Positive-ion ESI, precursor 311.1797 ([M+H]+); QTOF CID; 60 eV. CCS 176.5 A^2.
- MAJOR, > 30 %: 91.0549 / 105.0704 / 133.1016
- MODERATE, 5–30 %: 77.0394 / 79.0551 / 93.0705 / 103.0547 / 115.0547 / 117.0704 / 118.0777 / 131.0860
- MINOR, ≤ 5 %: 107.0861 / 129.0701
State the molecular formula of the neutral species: C16H26N2O2S
Putative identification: N-ethyl-1-[(2,4,5-trimethylphenyl)methyl]pyrrolidine-3-sulfonamide
What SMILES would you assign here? CCNS(=O)(=O)C1CCN(Cc2cc(C)c(C)cc2C)C1
